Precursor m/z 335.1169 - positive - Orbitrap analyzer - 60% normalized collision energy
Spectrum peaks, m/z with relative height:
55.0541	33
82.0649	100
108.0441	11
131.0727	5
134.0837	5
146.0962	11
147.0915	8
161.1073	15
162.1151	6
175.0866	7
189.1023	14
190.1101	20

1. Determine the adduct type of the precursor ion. [M+H]+
2. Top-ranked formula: C15H18N4O3S
3. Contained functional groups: lactam, aniline nitrogen, sulfonamide, benzene ring, pyrazole
4. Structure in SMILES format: Cn1cc(S(=O)(=O)Nc2ccc(N3CCCCC3=O)cc2)cn1
